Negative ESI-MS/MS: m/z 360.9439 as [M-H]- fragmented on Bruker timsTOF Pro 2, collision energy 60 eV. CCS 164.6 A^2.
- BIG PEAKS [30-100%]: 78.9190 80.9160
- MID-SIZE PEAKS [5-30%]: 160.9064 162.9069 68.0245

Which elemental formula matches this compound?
C10H11BrN4O2S2
Any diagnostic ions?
78.9190 = bromide
SMILES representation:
O=S(=O)(NC1CCCn2ncnc21)c1sccc1Br
Compound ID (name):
3-bromo-N-{5H,6H,7H,8H-[1,2,4]triazolo[1,5-a]pyridin-8-yl}thiophene-2-sulfonamide
